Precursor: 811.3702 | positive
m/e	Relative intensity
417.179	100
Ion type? [2M+Na]+
Formula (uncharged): C23H26N2O4
Assigned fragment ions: 417.179 C23H26N2NaO4+
Rings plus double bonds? 12
Instrument: Bruker timsTOF Pro 2
CE: 40 eV
Collision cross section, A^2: 286.5
